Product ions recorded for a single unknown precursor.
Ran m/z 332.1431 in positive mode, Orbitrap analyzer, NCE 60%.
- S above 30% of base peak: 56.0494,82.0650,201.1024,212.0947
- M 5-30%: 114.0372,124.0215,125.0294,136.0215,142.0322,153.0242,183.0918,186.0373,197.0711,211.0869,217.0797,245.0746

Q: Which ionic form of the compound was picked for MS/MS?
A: [M+H]+
Q: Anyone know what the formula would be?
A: C17H21N3O2S
Q: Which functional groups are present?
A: benzene ring, morpholine, pyrazole
Q: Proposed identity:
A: 1,5-dimethyl-4-[2-(4-morpholinyl)-2-thioxoethyl]-2-phenyl-1,2-dihydro-3H-pyrazol-3-one
Q: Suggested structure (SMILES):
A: C1CN(C(=S)Cc2c(C)n(C)n(-c3ccccc3)c2=O)CCO1
